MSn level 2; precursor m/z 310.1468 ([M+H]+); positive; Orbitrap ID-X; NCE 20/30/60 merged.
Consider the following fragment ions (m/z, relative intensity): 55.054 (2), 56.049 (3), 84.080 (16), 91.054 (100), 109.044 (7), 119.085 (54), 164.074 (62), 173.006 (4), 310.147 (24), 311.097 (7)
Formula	C16H23NO3S
Smiles	CCC(C(=O)N1CCC(S(C)(=O)=O)CC1)c1ccccc1
